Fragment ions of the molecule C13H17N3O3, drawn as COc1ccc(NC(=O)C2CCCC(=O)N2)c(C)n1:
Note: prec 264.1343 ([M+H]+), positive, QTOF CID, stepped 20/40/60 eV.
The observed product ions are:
MAJOR (over 30%): 98.0605, 124.0636, 139.0870, 264.1346
MODERATE (5 to 30%): 95.0608, 96.0683, 165.0661
MINOR (up to 5%): 70.0656, 80.0498, 107.0608, 123.0555, 150.0428
Ion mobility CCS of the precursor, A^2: 162.2
